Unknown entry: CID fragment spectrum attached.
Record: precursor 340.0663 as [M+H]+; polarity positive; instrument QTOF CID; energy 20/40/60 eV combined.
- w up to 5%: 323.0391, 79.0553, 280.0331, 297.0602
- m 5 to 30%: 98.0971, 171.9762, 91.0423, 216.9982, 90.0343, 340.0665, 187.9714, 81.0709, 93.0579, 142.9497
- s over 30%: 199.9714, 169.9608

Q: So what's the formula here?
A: C14H18BrN3O2
Q: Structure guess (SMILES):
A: COc1ncc(Br)cc1CNC(=O)NCC1=CCCC1
